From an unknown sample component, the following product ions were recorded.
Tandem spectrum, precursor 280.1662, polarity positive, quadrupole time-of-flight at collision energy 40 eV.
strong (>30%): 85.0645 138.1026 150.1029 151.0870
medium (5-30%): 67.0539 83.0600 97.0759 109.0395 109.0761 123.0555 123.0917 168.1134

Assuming [M+H]+, subtracting the adduct gives 280.1662 - 1.0073 = 279.1589 Da for the neutral.
10 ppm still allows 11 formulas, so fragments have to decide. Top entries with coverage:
C11H22FN3O4 -1.8 ppm, 28%
C14H21N3O3 +2.3 ppm, 100%
C12H23F2N3S +3.0 ppm, 29%
C8H22N7O2P +6.0 ppm, 56%
C12H18FN7 -6.6 ppm, 57%
Formula C14H21N3O3 matches the most product ion signal (+2.3 ppm, 6 rings plus double bonds).
With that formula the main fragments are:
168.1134 C8H14N3O+, loss of C6H8O2
151.0870 C8H11N2O+, loss of C6H11NO2
150.1029 C8H12N3+, loss of C6H10O3
138.1026 C7H12N3+, loss of C7H10O3
85.0645 C5H9O+, loss of C9H13N3O2
Suggested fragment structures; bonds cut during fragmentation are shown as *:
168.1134 *NC1CCOC1c1nccn1C
151.0870 *C1CCOC1c1nccn1C
85.0645 *C1CCC(C)O1
Conclusion: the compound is CC1CCC(C(=O)NC2CCOC2c2nccn2C)O1, formula C14H21N3O3.
